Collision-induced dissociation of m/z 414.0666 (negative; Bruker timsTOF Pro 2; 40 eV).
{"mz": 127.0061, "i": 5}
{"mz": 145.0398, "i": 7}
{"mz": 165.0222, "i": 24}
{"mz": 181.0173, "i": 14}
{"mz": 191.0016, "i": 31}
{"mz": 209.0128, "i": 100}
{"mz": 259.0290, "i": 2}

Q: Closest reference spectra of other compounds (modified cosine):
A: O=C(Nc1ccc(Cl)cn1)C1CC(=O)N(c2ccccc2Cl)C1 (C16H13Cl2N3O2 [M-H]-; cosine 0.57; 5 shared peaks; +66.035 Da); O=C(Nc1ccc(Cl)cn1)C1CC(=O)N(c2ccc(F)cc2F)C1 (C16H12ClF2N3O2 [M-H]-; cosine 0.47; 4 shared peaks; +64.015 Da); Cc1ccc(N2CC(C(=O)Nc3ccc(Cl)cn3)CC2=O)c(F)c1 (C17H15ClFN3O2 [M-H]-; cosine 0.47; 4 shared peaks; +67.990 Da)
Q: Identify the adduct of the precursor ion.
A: [M-H]-
Q: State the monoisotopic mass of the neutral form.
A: 415.0735
Q: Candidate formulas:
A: C12H17Cl2F2N7O3 (+0.2 ppm), C20H15ClFN3O4 (+0.9 ppm), C18H14FN5O4S (-2.8 ppm), C15H11FN9O3P (+7.8 ppm); 236 CHNOPSFCl formulas within 10 ppm
Q: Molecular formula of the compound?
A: C20H15ClFN3O4
Q: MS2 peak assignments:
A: 209.0128 C9H6ClN2O2-; 191.0016 C9H4ClN2O-; 181.0173 C8H6ClN2O-; 165.0222 C8H6ClN2-; 145.0398 C8H5N2O-
Q: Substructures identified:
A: ester, lactam, benzene ring, pyridine, pyrimidine, aryl fluoride, aryl chloride
Q: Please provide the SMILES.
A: O=C(OCc1cc(=O)n2cc(Cl)ccc2n1)C1CCN(c2ccc(F)cc2)C1=O
